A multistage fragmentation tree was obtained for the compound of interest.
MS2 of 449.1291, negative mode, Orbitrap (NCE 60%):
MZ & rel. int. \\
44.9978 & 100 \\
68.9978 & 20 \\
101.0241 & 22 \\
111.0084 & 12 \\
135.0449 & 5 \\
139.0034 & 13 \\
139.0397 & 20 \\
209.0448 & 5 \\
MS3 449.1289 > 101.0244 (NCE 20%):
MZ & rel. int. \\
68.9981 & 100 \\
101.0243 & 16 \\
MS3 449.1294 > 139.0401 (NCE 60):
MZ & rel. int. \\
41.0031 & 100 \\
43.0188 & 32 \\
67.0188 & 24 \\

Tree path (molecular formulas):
C18H25O13- -(C14H20O10)-> C4H5O3-
C18H25O13- -(C11H18O10)-> C7H7O3-
- In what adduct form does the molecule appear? [M+HCOO]-
- Write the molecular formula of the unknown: C17H24O11
- Proper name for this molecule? Hastatoside
- What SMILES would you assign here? COC(=O)C1=COC(OC2OC(CO)C(O)C(O)C2O)C2C(C)CC(=O)C12O
